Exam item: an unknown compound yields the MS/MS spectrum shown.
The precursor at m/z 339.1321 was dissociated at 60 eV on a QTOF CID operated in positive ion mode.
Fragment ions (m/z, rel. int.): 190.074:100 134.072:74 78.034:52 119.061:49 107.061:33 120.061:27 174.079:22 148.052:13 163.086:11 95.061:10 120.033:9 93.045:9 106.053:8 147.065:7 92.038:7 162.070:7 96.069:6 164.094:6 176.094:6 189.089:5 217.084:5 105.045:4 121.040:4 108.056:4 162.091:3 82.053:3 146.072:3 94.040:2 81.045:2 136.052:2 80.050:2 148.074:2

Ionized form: [M+H]+
Top-ranked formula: C15H14N8O2
Compound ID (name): N-[3-(1-methyl-1H-imidazol-2-yl)-1H-pyrazol-5-yl]-2-{3-oxo-2H,3H-[1,2,4]triazolo[4,3-a]pyridin-2-yl}acetamide
Please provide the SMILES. Cn1ccnc1-c1cc(NC(=O)Cn2nc3ccccn3c2=O)[nH]n1
